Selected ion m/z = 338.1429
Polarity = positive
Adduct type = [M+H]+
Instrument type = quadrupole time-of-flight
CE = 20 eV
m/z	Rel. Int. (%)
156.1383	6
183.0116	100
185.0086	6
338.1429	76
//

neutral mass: 337.1348
fragments: 183.0116 C8H7O3S+, 156.1383 C9H18NO+
formula: C17H23NO4S
smiles: CS(=O)(=O)c1ccccc1C(=O)N1CCC(C2CCOC2)CC1
